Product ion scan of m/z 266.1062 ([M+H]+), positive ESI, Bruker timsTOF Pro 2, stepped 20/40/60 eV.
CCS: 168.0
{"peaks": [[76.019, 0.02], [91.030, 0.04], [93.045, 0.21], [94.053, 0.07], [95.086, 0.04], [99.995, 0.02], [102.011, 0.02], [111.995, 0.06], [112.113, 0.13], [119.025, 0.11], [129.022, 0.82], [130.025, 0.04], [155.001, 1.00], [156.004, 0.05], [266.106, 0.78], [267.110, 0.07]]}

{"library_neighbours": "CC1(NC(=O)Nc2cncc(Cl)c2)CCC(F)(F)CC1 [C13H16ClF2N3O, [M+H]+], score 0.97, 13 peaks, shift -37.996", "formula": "C13H16ClN3O", "fragments": "155.001 C6H4ClN2O+, 129.022 C5H6ClN2+, 93.045 C5H5N2+", "smiles": "O=C(Nc1cncc(Cl)c1)NC12CCC(CC1)C2"}
